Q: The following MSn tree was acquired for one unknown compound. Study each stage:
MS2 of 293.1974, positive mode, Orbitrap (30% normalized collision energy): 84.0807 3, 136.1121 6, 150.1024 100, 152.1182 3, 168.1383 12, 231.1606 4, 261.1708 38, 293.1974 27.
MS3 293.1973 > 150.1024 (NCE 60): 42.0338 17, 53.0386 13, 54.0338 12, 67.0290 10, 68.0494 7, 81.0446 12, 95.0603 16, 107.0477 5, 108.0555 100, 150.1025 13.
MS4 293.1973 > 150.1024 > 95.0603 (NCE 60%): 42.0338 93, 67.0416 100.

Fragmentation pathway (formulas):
C15H25N4O2+ -(C7H13NO2)-> C8H12N3+ -(C3H5N)-> C5H7N2+
PRECURSOR_TYPE:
[M+H]+
Best-fit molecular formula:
C15H24N4O2
In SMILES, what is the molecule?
COC1CCCN(C2CCCN(c3cnn(C)c3)C2=O)C1
